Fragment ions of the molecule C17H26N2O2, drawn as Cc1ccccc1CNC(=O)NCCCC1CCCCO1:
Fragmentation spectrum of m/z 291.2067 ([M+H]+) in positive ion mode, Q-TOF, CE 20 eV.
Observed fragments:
{"msms": [[105.0704, 100], [170.1181, 86], [127.1123, 75], [144.1387, 62], [291.2074, 40], [122.0968, 39], [152.1073, 13], [109.1017, 8], [274.1813, 5], [142.1234, 5], [114.0556, 3]]}
CCS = 169.7
